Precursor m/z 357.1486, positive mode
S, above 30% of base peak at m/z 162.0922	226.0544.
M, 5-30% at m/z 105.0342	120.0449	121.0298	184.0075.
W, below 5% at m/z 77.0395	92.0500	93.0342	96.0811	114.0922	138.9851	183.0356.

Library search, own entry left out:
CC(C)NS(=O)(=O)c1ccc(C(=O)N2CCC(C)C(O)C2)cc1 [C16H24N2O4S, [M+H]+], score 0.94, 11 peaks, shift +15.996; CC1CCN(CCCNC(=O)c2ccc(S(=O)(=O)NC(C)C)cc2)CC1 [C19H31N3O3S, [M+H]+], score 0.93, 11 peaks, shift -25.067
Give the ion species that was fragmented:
[M+H]+
Predicted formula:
C16H24N2O5S
Diagnostic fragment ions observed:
105.0342 = benzoyl; 77.0395 = phenyl
Name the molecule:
4-[3-hydroxy-4-(hydroxymethyl)piperidine-1-carbonyl]-N-(propan-2-yl)benzene-1-sulfonamide
Give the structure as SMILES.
CC(C)NS(=O)(=O)c1ccc(C(=O)N2CCC(CO)C(O)C2)cc1
Instrument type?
Bruker timsTOF Pro 2
Collision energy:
40 eV
CCS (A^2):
187.8
